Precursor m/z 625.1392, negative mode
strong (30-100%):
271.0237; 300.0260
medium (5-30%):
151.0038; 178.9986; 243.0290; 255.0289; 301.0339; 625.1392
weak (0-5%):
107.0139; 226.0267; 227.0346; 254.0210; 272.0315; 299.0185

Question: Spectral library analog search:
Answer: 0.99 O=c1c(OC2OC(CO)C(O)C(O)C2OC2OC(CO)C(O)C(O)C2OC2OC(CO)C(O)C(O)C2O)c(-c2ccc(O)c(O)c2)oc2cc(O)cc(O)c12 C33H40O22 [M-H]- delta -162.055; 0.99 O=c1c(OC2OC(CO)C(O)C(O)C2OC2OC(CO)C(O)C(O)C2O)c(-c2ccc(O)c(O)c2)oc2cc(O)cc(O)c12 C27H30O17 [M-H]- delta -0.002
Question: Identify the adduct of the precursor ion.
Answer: [M-H]-
Question: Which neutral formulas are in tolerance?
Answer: C24H34Cl2F2N6O3S2 (-2.3 ppm), C27H30O17 (-2.9 ppm), C19H25ClF6N8O7 (+4.1 ppm); 567 CHNOPSFCl formulas within 5 ppm
Question: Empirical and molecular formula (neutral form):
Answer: C27H30O17
Question: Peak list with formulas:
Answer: 300.0260 C15H8O7-, 271.0237 C14H7O6-, 255.0289 C14H7O5-
Question: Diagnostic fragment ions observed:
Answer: 151.0038 = flavonoid A-ring RDA ion (1,3A-)
Question: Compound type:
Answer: Flavonoids / Flavonoid glycosides
Question: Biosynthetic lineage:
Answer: Shikimates and Phenylpropanoids > Flavonoids > Flavonols
Question: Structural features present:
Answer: phenol, alcohol, glycoside, benzene ring
Question: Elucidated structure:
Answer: O=c1c(OC2OC(CO)C(OC3OC(CO)C(O)C(O)C3O)C(O)C2O)c(-c2ccc(O)c(O)c2)oc2cc(O)cc(O)c12
Question: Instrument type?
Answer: Orbitrap ID-X
Question: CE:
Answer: NCE 20/45/60 merged
